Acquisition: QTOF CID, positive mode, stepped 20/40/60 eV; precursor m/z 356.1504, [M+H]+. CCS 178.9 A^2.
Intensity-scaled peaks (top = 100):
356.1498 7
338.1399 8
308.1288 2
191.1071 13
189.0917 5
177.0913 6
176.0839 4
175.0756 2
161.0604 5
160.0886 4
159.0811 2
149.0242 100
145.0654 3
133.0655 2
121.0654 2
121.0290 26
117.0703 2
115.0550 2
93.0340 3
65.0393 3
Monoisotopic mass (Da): 355.1420. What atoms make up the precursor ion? C20H22NO5+. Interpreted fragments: 191.1071 C12H15O2+; 149.0242 C8H5O3+; 121.0290 C7H5O2+. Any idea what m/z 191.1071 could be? C12H15O2+. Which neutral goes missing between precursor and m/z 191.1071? C8H7NO3. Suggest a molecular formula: C20H21NO5. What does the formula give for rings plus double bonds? 11. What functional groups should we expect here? carboxylic acid; amide; methoxy; benzene ring. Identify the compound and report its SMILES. COc1cc(CC2CN(C(=O)c3cccc(C(=O)O)c3)C2)cc(OC)c1.
